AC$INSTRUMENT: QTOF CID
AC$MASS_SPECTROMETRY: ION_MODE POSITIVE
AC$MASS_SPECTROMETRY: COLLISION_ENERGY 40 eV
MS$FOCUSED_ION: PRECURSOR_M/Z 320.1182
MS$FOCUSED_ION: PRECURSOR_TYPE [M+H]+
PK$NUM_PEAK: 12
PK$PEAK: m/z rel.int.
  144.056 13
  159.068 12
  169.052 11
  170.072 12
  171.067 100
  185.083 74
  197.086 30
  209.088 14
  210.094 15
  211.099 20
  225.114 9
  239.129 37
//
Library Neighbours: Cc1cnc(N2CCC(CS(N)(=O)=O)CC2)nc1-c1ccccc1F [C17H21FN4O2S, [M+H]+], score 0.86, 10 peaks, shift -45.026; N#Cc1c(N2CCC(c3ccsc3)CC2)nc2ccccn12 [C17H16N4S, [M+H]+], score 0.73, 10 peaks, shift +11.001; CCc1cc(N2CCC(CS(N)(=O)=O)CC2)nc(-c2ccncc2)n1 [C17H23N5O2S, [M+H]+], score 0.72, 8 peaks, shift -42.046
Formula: C14H17N5O2S
Fragments: 239.129 C14H15N4+; 185.083 C10H9N4+; 171.067 C9H7N4+
Smiles: N#Cc1c(N2CCC(CS(N)(=O)=O)CC2)nc2ccccn12
